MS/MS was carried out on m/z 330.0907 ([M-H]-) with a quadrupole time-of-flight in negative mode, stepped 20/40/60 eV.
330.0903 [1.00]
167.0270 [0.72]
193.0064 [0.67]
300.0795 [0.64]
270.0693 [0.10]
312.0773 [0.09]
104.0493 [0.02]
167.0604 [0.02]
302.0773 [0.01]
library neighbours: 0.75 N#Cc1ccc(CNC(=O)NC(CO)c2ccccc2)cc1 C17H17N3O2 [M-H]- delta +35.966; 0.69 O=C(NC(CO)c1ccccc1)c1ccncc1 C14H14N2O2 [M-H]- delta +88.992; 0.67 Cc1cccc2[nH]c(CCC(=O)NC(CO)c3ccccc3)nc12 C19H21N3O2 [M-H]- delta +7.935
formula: C18H18ClNO3
smiles: O=C(Cc1cc(Cl)cc2c1OCC2)NC(CO)c1ccccc1
